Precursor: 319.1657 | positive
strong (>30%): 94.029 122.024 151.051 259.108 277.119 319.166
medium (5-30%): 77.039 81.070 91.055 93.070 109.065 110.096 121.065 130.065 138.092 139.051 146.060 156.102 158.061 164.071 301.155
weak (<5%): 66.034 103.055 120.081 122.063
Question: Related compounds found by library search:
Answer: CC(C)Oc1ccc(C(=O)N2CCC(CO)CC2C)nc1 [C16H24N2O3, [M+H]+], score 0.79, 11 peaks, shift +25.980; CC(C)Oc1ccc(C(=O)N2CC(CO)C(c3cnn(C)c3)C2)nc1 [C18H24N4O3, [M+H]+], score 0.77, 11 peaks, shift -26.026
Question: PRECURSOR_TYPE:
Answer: [M+H]+
Question: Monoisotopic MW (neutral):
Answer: 318.1580
Question: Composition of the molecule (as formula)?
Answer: C17H22N2O4
Question: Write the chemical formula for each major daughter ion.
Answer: 259.108 C14H15N2O3+; 122.024 C6H4NO2+; 94.029 C5H4NO+
Question: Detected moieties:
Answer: carboxylic acid; amide; pyridine; piperidine
Question: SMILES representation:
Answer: CC(C)Oc1cccnc1C(=O)N1CCC2(CC1)CC2C(=O)O
Question: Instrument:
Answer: Bruker timsTOF Pro 2
Question: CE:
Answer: stepped 20/40/60 eV
Question: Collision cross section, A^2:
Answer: 169.2
